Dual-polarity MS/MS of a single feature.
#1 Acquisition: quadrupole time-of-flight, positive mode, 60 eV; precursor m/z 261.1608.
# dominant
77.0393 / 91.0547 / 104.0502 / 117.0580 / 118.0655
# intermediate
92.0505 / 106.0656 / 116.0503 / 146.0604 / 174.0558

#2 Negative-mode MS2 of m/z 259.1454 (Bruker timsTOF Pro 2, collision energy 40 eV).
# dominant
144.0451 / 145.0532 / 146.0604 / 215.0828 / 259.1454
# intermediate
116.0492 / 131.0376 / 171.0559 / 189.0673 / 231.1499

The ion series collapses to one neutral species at 260.1535 from 261.1608 as [M+H]+, 260.1527 from 259.1454 as [M-H]-.
1. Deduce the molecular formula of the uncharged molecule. C15H20N2O2
2. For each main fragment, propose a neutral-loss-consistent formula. from the [M+H]+ precursor, 118.0655 C8H8N+; 117.0580 C8H7N+; 104.0502 C7H6N+; 91.0547 C7H7+; 77.0393 C6H5+
3. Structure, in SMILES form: CCC(CC)NC(=O)c1ccc2c(c1)CCC(=O)N2
4. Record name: 2-oxo-N-(pentan-3-yl)-1,2,3,4-tetrahydroquinoline-6-carboxamide
